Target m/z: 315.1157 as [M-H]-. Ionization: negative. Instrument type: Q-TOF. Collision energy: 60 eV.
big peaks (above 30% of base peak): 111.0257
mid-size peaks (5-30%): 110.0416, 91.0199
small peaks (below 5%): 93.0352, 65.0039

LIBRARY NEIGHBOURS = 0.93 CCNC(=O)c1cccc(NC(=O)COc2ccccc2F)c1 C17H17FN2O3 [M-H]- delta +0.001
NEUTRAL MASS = 316.1223
CANDIDATE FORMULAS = C11H25ClN2O4S (+2.0 ppm), C17H17FN2O3 (+2.1 ppm), C14H24ClF3S (-3.0 ppm), C17H20N2O2S (-5.0 ppm); 52 CHNOPSFCl formulas within 10 ppm
FORMULA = C17H17FN2O3
FRAGMENTS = 111.0257 C6H4FO-
SMILES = CCNC(=O)c1cccc(NC(=O)COc2cccc(F)c2)c1
